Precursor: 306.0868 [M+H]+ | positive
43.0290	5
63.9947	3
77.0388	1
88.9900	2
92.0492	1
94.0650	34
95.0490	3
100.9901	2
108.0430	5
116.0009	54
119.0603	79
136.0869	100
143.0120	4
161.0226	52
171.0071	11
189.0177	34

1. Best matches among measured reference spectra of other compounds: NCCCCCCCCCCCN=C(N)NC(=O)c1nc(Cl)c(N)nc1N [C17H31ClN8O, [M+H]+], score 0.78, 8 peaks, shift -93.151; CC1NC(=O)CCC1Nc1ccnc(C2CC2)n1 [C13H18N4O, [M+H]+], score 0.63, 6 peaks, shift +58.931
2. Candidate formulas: C9H21ClNO6P (+0.1 ppm), C8H21FN3O2PS2 (-0.5 ppm), C12H12ClN7O (+1.1 ppm); 30 CHNOPSFCl formulas within 5 ppm
3. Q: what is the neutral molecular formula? C12H12ClN7O
4. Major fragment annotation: 171.0071 C5H4ClN4O+; 143.0120 C4H4ClN4+; 136.0869 C7H10N3+; 119.0603 C7H7N2+; 108.0430 C4H4N4+; 94.0650 C6H8N+; 43.0290 CH3N2+
5. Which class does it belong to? Diazines / Pyrazines
6. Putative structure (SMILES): NC(=NC(=O)c1nc(Cl)c(N)nc1N)Nc1ccccc1
7. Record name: 3,5-diamino-6-chloro-N-(N-phenylcarbamimidoyl)pyrazine-2-carboxamide
8. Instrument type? Orbitrap ID-X
9. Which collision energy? 60% (normalized)
